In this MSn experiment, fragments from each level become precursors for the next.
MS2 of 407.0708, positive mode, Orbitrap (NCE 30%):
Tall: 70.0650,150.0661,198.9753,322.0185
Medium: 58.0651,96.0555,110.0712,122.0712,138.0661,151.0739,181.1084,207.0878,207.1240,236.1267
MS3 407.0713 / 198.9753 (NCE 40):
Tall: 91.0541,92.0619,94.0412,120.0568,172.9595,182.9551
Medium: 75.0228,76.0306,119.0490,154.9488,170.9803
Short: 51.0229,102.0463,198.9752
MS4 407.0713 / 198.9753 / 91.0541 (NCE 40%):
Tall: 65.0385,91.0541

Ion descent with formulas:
C17H20BrN4O3+, minus C9H12N4O2 gives C8H8BrO+, minus CHBrO gives C7H7+
Q: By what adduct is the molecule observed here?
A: [M+H]+
Q: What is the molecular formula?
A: C17H19BrN4O3
Q: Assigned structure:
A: CC(Oc1ccc(Br)cc1)C(=O)Nc1cnn(CC(=O)NC2CC2)c1
